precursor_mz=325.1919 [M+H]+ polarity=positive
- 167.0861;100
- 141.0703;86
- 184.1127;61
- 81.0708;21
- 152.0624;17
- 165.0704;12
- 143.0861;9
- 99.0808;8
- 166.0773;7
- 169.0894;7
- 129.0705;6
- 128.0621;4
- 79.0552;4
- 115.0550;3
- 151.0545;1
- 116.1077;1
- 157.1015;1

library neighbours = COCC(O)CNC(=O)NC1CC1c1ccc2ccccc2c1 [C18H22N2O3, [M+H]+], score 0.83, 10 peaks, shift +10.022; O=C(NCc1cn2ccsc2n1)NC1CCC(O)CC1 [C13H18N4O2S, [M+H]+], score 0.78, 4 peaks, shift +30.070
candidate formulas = C18H29O3P (-2.5 ppm), C20H24N2O2 (+2.6 ppm), C10H28N8S2 (-9.9 ppm); 28 CHNOPSFCl formulas within 10 ppm
formula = C20H24N2O2
fragments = 184.1127 C13H14N+, 167.0861 C13H11+, 152.0624 C12H8+, 141.0703 C11H9+, 81.0708 C6H9+
groups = urea; benzene ring
smiles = O=C(NC1CCCOCC1)NC1CC1c1ccc2ccccc2c1
instrument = Bruker timsTOF Pro 2
collision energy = 40 eV
ccs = 182.0
